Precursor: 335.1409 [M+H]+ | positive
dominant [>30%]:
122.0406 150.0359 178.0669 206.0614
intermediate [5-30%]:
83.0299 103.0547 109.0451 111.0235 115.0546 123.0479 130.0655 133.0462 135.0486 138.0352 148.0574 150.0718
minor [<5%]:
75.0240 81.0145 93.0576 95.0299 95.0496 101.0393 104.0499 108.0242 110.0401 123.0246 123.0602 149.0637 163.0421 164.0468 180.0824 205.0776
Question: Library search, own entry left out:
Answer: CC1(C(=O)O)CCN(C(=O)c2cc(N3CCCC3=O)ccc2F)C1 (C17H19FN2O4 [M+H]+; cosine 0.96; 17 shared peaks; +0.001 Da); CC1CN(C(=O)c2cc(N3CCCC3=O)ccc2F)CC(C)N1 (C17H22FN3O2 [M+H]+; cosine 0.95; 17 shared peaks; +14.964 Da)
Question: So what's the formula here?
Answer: C17H19FN2O4
Question: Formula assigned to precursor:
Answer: C17H20FN2O4+
Question: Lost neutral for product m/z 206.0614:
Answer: C6H11NO2
Question: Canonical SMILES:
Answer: CC(NC(=O)c1cc(N2CCCC2=O)ccc1F)(C(=O)O)C1CC1
Question: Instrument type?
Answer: Bruker timsTOF Pro 2
Question: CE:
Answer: 60 eV
Question: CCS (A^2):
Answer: 176.8
